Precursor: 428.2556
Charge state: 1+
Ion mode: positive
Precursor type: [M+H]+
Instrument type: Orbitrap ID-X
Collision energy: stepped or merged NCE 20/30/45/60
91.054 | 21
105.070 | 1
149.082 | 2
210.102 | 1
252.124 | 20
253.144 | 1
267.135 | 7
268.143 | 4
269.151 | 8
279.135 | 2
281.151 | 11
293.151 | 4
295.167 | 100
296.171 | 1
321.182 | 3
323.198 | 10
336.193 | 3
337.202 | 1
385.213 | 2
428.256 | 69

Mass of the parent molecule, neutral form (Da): 427.2484. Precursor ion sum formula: C25H30N7+. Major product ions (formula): 295.167 C16H19N6+, 252.124 C14H14N5+, 91.054 C7H7+. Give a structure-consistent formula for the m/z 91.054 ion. C7H7+. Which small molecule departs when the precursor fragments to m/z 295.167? C9H11N. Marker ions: 91.054 = benzyl/tropylium. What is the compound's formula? C25H29N7. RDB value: 15. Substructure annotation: tertiary amine, aniline nitrogen, benzene ring, piperazine, pyrazole, pyrimidine. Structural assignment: Cc1ccc(Nc2nc(N3CCN(Cc4ccccc4)CC3)nc3c2cnn3C)cc1C. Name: 6-(4-benzylpiperazin-1-yl)-N-(3,4-dimethylphenyl)-1-methyl-1H-pyrazolo[3,4-d]pyrimidin-4-amine.
